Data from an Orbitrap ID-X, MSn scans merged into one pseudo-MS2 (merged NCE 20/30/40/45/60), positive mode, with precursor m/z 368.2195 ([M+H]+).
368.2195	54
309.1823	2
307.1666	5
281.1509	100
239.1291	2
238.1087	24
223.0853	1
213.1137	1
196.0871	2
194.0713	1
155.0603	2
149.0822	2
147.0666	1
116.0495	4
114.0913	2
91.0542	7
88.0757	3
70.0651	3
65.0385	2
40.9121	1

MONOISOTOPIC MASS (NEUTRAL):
367.2121
Elemental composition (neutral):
C19H25N7O
What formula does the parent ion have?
C19H26N7O+
Which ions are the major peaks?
281.1509 C15H17N6+, 238.1087 C13H12N5+, 91.0542 C7H7+
Give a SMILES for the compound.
Cc1ccccc1Nc1nc(N2CCN(CCO)CC2)nc2c1cnn2C
